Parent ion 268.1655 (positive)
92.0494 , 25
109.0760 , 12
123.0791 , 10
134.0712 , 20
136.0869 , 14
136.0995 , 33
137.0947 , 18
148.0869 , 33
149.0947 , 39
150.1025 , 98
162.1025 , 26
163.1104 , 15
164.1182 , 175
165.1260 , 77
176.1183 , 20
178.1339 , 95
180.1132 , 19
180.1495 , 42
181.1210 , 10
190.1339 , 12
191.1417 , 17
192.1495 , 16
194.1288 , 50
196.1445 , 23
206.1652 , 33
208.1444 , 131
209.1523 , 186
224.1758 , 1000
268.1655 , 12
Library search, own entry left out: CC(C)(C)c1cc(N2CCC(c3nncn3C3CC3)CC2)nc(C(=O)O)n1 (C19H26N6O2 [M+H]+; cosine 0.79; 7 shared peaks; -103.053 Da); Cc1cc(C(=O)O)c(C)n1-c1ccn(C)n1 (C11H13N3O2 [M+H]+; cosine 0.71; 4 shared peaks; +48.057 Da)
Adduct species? [M+H]+
Neutral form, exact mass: 267.1583
Composition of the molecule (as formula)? C13H21N3O3
Annotated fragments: 224.1758 C12H22N3O+, 209.1523 C11H19N3O+, 208.1444 C11H18N3O+, 164.1182 C9H14N3+, 150.1025 C8H12N3+
So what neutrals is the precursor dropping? CO2 (carbon dioxide) to 224.1758
Propose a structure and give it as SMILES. c1(N(CC)CCO)cc(C(C)(C)C)nc(C(=O)O)n1
Which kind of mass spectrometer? Orbitrap ID-X, MSn scans merged into one pseudo-MS2
Which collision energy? merged NCE 20/30/40/60
